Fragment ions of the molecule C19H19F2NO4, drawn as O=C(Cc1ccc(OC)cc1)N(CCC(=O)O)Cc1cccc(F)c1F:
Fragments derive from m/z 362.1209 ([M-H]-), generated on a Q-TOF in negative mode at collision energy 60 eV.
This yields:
73.0088 : 3; 93.0153 : 29; 106.0434 : 6; 113.0210 : 100; 131.0370 : 3
